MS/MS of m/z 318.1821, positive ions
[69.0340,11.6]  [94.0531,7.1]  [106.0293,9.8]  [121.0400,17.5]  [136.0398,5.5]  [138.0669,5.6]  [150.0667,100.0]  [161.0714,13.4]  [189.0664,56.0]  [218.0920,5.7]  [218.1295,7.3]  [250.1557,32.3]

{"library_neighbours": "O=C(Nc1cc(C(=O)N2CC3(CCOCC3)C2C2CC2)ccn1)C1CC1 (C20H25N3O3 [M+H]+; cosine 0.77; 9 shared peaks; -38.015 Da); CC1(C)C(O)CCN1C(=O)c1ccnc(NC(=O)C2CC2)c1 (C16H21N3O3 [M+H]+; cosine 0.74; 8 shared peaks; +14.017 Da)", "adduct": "[M+H]+", "candidate_formulas": "C17H23N3O3 (+2.8 ppm), C14H27N3O3S (-7.8 ppm), C12H21F2N7O (-8.6 ppm); 23 CHNOPSFCl formulas within 10 ppm", "formula": "C17H23N3O3", "smiles": "COCCC1(C)CN(C(=O)c2ccnc(NC(=O)C3CC3)c2)C1", "name": "N-{4-[3-(2-methoxyethyl)-3-methylazetidine-1-carbonyl]pyridin-2-yl}cyclopropanecarboxamide", "instrument": "Bruker timsTOF Pro 2", "collision_energy": "40 eV", "ccs": "185.6"}
